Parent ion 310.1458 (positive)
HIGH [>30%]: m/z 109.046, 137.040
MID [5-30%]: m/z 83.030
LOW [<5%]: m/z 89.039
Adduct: [M+H]+
Formula: C16H20FNO4
Diagnostic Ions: 109.046 = fluorobenzyl
Smiles: Cc1ccc(F)c(C(=O)N(CCC(=O)O)CC2CCCO2)c1
Instrument: Bruker timsTOF Pro 2
Collision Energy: 60 eV
Ccs: 167.9
